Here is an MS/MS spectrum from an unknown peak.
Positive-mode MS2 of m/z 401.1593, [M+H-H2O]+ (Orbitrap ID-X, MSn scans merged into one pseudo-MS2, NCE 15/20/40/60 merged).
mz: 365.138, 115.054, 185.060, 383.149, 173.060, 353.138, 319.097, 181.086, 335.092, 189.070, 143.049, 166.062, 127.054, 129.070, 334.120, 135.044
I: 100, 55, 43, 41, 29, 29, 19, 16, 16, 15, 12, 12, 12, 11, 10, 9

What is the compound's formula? C22H26O8. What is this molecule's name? Picropodophyllol. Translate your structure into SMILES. COc1cc(C2c3cc4c(cc3C(O)C(CO)C2CO)OCO4)cc(OC)c1OC.
